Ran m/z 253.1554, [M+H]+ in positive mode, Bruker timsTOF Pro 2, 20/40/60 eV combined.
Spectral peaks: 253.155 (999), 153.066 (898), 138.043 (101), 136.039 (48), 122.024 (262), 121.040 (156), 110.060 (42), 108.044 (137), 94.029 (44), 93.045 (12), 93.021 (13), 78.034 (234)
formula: C13H20N2O3
smiles: COc1ccc(C(=O)NC(C)(CO)C(C)C)cn1
name: N-(1-hydroxy-2,3-dimethylbutan-2-yl)-6-methoxypyridine-3-carboxamide
